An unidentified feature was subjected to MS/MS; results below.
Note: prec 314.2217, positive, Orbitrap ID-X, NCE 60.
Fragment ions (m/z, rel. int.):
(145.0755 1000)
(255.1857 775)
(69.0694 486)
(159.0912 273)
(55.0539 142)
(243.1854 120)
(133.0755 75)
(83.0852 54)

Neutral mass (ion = [M+H]+): 314.2217 - 1.0073 = 313.2144 Da.
How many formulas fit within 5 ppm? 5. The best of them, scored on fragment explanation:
C14H27F4N3 +1.0 ppm, 23%
C12H24FN9 +1.8 ppm, 56%
C9H25F2N9O -1.9 ppm, 63%
C19H27N3O -3.2 ppm, 100%
best_formula=C19H27N3O ppm_error=-3.2 rdbe=8
Identify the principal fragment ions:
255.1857 C17H23N2+, loss of C2H5NO
243.1854 C16H23N2+, loss of C3H5NO
159.0912 C10H11N2+, loss of C9H17NO
145.0755 C9H9N2+, loss of C10H19NO
133.0755 C8H9N2+, loss of C11H19NO
69.0694 C5H9+, loss of C14H19N3O
55.0539 C4H7+, loss of C15H21N3O
Fragment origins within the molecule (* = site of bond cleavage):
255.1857 *CCc1nc2ccccc2n1CCC1CCCCC1
243.1854 *Cc1nc2ccccc2n1CCC1CCCCC1
69.0694 *CCCCC*
Structure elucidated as O=C(C)NCCc1nc2ccccc2n1CCC1CCCCC1; its formula is C19H27N3O.
